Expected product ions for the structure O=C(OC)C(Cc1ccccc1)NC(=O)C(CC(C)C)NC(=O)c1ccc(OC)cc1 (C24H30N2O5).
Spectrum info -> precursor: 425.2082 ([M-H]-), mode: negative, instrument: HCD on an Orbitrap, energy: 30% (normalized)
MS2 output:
m/z,rel_int,Annotation
41.998,0.100,CNO-
116.050,0.108,C8H6N-
150.055,1.000,C8H8NO2-
174.055,0.137,C10H8NO2-
218.117,0.065,C13H16NO2-
242.117,0.215,C15H16NO2-
263.138,0.222,C14H19N2O3-
349.190,0.211,C22H25N2O2-
